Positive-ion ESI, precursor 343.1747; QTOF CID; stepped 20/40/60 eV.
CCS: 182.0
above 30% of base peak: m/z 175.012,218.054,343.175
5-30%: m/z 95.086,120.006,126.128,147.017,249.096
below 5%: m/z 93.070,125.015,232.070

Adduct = [M+H]+
Neutral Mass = 342.1667
Precursor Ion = C16H22F3N4O+
Formula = C16H21F3N4O
Groups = amide; tertiary amine; piperazine; pyrimidine; trifluoromethyl
Smiles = C1CCCCC12CN(C)CCN2C(=O)c1cnc(C(F)(F)F)nc1
